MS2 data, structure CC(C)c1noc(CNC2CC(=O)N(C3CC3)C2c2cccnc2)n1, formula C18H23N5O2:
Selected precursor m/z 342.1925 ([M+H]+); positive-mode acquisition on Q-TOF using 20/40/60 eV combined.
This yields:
91.055  12
117.058  26 (C8H7N+)
118.065  37 (C8H8N+)
131.062  13 (C8H7N2+)
145.077  28 (C9H9N2+)
147.092  15 (C9H11N2+)
159.092  16 (C10H11N2+)
173.095  47
188.119  17 (C11H14N3+)
201.103  59 (C12H13N2O+)
230.130  100 (C13H16N3O+)
342.193  84 (C18H24N5O2+)
CCS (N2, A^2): 184.7
